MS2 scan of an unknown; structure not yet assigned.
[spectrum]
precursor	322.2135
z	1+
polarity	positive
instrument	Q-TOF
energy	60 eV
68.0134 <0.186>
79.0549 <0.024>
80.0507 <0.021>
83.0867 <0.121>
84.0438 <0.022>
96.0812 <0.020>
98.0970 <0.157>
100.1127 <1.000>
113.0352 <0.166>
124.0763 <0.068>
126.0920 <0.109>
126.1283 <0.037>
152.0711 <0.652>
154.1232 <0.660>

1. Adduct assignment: [M+H]+
2. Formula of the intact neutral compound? C17H27N3O3
3. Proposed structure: CCC(C)c1cc(C(=O)NCCC(=O)N2CCCCCC2)on1
